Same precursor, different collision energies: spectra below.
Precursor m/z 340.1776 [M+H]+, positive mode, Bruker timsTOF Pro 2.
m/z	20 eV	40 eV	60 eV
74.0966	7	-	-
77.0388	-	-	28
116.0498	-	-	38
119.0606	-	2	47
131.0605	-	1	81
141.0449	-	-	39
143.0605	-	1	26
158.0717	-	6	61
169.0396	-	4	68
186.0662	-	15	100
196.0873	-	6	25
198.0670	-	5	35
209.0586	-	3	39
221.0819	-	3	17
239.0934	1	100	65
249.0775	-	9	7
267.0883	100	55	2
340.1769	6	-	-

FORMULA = C18H21N5O2
SMILES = CC(C)CNC(=O)CCc1nc2c(cnn2-c2ccccc2)c(=O)[nH]1
